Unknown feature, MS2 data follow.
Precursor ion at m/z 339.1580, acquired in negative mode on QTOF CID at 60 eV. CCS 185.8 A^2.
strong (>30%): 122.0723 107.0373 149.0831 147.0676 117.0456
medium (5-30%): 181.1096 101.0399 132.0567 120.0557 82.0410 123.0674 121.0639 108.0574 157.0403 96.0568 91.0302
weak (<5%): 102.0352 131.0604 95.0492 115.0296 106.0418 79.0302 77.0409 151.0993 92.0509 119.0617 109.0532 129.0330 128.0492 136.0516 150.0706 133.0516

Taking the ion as [M-H]-, the neutral mass is 339.1580 + 1.0073 = 340.1653 Da.
Mass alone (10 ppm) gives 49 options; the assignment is C17H20N6O2, error +1.5 ppm, RDBE 11.
Top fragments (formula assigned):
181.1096 C8H13N4O-, loss of C9H6N2O
149.0831 C7H9N4-, loss of C10H10N2O2
147.0676 C7H7N4-, loss of C10H12N2O2
132.0567 C7H6N3-, loss of C10H13N3O2
122.0723 C6H8N3-, loss of C11H11N3O2
120.0557 C6H6N3-, loss of C11H13N3O2
117.0456 C7H5N2-, loss of C10H14N4O2
107.0373 C4H3N4-, loss of C13H16N2O2
82.0410 C3H4N3-, loss of C14H15N3O2
Parts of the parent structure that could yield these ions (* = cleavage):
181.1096 *N1CC(OC)CC1c1nc(C)n[nH]1
149.0831 *C1CC(c2nc(C)n[nH]2)N(*)C1
147.0676 *C1CC(c2nc(C)n[nH]2)N(*)C1
117.0456 *n1cc2ccccc2n1
Compound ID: 2-(2H-indazol-2-yl)-1-[(2S,4R)-4-methoxy-2-(3-methyl-1H-1,2,4-triazol-5-yl)pyrrolidin-1-yl]ethan-1-one; molecular formula C17H20N6O2; SMILES C(=O)(Cn1cc2ccccc2n1)N1CC(OC)CC1c1nc(C)n[nH]1
